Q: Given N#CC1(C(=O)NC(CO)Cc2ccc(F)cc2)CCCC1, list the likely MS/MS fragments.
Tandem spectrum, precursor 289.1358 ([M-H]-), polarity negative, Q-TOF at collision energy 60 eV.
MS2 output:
84.011 (0.030)
85.007 (0.024)
92.051 (1.000) C6H6N-
94.066 (0.284) C6H8N-
109.047 (0.048) C7H6F-
134.043 (0.060) C8H5FN-
135.026 (0.028)
Collision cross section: 168.7
